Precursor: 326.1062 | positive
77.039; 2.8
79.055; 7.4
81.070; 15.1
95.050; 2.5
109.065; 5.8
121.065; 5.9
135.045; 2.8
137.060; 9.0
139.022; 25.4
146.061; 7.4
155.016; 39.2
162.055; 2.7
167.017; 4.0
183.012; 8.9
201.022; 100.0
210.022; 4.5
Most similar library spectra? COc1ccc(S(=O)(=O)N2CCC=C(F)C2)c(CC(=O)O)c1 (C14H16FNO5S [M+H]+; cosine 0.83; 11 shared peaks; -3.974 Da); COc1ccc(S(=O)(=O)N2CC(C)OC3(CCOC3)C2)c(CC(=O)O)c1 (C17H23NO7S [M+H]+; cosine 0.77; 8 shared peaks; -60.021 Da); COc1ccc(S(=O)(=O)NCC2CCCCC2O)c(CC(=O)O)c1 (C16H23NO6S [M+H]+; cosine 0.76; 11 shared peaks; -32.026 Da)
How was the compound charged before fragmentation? [M+H]+
Candidate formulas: C15H19NO5S (+1.6 ppm), C12H20FNO6S (-1.9 ppm), C7H15F4N5O5 (-6.2 ppm), C13H13F6N3 (-7.5 ppm); 58 CHNOPSFCl formulas within 10 ppm
Which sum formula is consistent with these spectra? C15H19NO5S
Major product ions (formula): 201.022 C8H9O4S+; 155.016 C7H7O2S+; 139.022 C7H7OS+; 137.060 C8H9O2+; 81.070 C6H9+
Q: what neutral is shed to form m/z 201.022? C7H11NO
Detected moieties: carboxylic acid; methoxy; sulfonamide; benzene ring
Structure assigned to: 2-{5-methoxy-2-[(4-methyl-1,2,3,6-tetrahydropyridin-1-yl)sulfonyl]phenyl}acetic acid
Structure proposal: COc1ccc(S(=O)(=O)N2CC=C(C)CC2)c(CC(=O)O)c1
Instrument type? Bruker timsTOF Pro 2
Which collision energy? 40 eV
CCS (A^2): 167.7
